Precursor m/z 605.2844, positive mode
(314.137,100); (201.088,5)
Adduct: [2M+Na]+
Formula: C16H21NO4
Rdbe: 7
Instrument: Bruker timsTOF Pro 2
Collision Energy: 40 eV
Ccs: 222.9
